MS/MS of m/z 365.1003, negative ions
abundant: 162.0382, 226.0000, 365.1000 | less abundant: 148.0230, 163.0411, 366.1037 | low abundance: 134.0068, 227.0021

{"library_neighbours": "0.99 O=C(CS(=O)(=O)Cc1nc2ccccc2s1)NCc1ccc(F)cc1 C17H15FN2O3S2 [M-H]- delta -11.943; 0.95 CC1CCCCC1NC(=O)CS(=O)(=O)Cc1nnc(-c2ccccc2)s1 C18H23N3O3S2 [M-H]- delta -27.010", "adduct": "[M-H]-", "neutral_mass": "366.1072", "formula": "C17H22N2O3S2", "fragments": "226.0000 C9H8NO2S2-; 148.0230 C8H6NS-; 134.0068 C7H4NS-", "groups": "amide; sulfone; benzene ring; thiazole", "smiles": "CC1CCCCC1NC(=O)CS(=O)(=O)Cc1nc2ccccc2s1", "instrument": "Bruker timsTOF Pro 2", "collision_energy": "20 eV", "ccs": "182.8"}
